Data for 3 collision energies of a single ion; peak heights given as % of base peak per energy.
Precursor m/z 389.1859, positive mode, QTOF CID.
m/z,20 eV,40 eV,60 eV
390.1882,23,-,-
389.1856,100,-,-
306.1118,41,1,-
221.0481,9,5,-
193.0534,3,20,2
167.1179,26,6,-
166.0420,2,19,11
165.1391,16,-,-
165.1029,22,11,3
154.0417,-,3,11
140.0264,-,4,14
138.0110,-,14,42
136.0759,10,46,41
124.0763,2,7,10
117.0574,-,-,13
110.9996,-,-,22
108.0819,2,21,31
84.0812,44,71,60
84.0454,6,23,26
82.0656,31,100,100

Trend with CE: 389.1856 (C19H26ClN6O+) dominant early, 82.0656 (C5H8N+) dominant late.
Question: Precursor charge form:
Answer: [M+H]+
Question: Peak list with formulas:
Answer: 306.1118 C14H17ClN5O+; 193.0534 C10H10ClN2+; 166.0420 C9H9ClN+; 154.0417 C8H9ClN+; 140.0264 C7H7ClN+; 138.0110 C7H5ClN+; 117.0574 C8H7N+; 110.9996 C6H4Cl+
Question: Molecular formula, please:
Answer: C19H25ClN6O
Question: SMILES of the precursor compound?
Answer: Cc1c(C(=O)N2CCN(c3ccc(Cl)cc3)CC2)nnn1C1CCNCC1
